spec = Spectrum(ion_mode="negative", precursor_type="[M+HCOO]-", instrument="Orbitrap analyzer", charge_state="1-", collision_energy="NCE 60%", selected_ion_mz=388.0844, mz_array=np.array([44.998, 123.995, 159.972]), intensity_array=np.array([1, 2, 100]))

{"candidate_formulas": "C15H19Cl2N3O2 (+2.2 ppm), C11H12ClF2N9 (-3.0 ppm), C10H18F5NO4S (-4.3 ppm); 42 CHNOPSFCl formulas within 5 ppm", "formula": "C15H19Cl2N3O2", "smiles": "O=C(Nc1ccc(Cl)c(Cl)c1)NC1CN(C2CCOCC2)C1"}
